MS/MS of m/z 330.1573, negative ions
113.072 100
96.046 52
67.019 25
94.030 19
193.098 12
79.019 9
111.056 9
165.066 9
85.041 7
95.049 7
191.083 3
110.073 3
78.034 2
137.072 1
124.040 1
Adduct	[M-H]-
Formula	C16H21N5O3
Smiles	Cc1cc(NC(=O)N2CCCC2C(=O)NCc2ccco2)n(C)n1
Instrument	Bruker timsTOF Pro 2
Collision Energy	60 eV
Ccs	180.8
